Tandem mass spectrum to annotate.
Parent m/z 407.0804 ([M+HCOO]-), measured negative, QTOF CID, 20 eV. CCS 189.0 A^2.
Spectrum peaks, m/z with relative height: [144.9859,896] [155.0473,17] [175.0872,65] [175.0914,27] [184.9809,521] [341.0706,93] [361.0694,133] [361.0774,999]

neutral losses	CH2O2 (formic acid from the adduct) to 361.0774
formula	C18H16ClFN2O3
smiles	O=C(N)c1cccc2c1CCCN2C(=O)COc1ccc(F)cc1Cl
